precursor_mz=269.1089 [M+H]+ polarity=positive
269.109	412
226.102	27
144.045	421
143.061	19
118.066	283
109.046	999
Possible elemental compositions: C16H13FN2O (+1.6 ppm), C11H22ClO3P (+7.9 ppm), C11H19F2O3P (-8.8 ppm), C10H18ClFN2O3 (+9.8 ppm); 24 CHNOPSFCl formulas within 10 ppm. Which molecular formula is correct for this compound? C16H13FN2O. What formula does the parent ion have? C16H14FN2O+. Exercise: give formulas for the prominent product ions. 144.045 C9H6NO+, 109.046 C7H6F+. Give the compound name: N-[(4-fluorophenyl)methyl]-1H-indole-6-carboxamide. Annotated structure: O=C(NCc1ccc(F)cc1)c1ccc2cc[nH]c2c1. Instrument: Bruker timsTOF Pro 2. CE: 20 eV. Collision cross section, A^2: 164.2.
